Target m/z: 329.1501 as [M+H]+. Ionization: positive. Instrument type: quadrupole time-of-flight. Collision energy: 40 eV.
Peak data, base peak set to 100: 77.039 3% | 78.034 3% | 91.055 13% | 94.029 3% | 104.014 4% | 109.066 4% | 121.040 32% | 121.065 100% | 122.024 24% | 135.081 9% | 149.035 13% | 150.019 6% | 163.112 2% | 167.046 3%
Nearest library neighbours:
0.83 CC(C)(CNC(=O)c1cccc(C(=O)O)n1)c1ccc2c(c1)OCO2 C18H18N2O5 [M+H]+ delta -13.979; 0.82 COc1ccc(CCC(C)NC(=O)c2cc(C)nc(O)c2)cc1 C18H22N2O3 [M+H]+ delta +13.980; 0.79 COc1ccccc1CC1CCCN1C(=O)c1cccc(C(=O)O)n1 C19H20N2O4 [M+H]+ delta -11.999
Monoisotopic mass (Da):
328.1423
Which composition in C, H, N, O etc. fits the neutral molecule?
C18H20N2O4
What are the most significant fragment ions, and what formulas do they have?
122.024 C6H4NO2+; 121.040 C6H5N2O+; 91.055 C7H7+
Substructure-indicative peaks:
77.039 = phenyl
SMILES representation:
COc1cccc(C(C)(C)CNC(=O)c2cccc(C(=O)O)n2)c1
